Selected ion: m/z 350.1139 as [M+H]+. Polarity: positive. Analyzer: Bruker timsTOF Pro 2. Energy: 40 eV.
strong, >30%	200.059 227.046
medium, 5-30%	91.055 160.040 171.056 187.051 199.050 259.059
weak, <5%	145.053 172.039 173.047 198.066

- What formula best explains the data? C19H15N3O4
- SMILES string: O=C(Cn1cnc2c(oc3ccccc32)c1=O)NOCc1ccccc1
